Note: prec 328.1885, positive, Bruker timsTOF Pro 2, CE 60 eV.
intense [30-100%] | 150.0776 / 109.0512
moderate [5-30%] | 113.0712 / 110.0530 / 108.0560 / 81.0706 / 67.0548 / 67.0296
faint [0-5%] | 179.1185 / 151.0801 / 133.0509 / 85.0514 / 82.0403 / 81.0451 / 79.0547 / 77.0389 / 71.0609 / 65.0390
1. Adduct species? [M+H]+
2. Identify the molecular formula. C16H21N7O
3. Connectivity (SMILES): CCc1nnc(CC2CCC(Nc3cc(C)nc4ncnn34)C2)o1
